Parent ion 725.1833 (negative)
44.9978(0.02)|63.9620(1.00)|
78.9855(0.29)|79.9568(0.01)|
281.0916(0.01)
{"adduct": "[M+HCOO]-", "formula": "C34H36N2O9S2", "fragments": "78.9855 CH3O2S-, 63.9620 O2S-", "name": "PTP1B-IN-2", "smiles": "S(C)(=O)(=O)N(CC(=O)OC)c1ccc(CN(c2ccc(OCc3ccc(C)cc3)c(C(=O)OC)c2)S(=O)(=O)Cc2ccccc2)cc1", "instrument": "Orbitrap ID-X", "collision_energy": "NCE 60%"}
